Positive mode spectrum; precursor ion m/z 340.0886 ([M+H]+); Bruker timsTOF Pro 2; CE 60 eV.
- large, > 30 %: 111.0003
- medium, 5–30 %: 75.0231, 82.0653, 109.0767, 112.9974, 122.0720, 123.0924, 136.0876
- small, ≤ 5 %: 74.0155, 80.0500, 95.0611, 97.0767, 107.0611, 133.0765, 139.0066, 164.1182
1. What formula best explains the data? C15H18ClN3O2S
2. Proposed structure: Cc1c(C2CCCN2S(=O)(=O)c2ccc(Cl)cc2)cnn1C
